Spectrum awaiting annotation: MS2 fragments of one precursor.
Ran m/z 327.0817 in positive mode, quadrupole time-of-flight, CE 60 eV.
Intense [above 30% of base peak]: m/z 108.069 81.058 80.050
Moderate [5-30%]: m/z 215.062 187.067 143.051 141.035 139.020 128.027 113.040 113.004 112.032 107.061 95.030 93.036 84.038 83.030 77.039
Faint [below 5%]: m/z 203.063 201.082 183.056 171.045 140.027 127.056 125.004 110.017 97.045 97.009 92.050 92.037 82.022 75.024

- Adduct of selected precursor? [M+H]+
- State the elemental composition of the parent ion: C14H16FN2O4S+
- What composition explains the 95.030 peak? C6H4F+
- Give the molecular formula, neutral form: C14H15FN2O4S
- SMILES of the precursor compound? COc1cc(F)c(S(=O)(=O)Nc2cc(C)ccn2)cc1OC
